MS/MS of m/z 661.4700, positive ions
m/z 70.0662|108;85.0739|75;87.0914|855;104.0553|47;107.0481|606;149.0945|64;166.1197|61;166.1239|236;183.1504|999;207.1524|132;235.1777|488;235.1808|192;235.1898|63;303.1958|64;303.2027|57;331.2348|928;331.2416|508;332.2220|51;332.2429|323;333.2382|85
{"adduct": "[2M+H]+", "formula": "C20H30N2O2", "smiles": "C(Cc1ccc(O)cc1)C(C)NC1CCN(C(=O)C2CCCC2)C1", "instrument": "Bruker timsTOF Pro 2", "collision_energy": "60 eV", "ccs": "252.0"}
